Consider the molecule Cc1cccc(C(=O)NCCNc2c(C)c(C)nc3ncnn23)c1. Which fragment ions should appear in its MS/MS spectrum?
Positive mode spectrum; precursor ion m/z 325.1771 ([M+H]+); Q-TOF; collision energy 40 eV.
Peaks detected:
#Ion m/z	Int.	assignment
81.0450	2
91.0547	20	C7H7+
109.0514	3
119.0499	83	C8H7O+
122.0722	3
162.0921	100	C10H12NO+
164.0938	71	C7H10N5+
